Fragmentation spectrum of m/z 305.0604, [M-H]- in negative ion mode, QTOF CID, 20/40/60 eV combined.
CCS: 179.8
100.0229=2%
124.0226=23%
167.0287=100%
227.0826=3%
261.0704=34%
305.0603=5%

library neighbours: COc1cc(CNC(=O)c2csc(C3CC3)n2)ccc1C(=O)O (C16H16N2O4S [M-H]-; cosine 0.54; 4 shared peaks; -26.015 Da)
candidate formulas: C14H14N2O4S (+0.8 ppm), C13H16ClFO5 (+2.1 ppm), C10H14N2O9 (-7.4 ppm), C12H13F3N2O2S (+8.8 ppm); 71 CHNOPSFCl formulas within 10 ppm
formula: C14H14N2O4S
precursor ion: C14H13N2O4S-
rdbe: 9
groups: carboxylic acid; amide; furan; thiazole
smiles: Cc1cc(CNC(=O)c2csc(C3CC3)n2)oc1C(=O)O
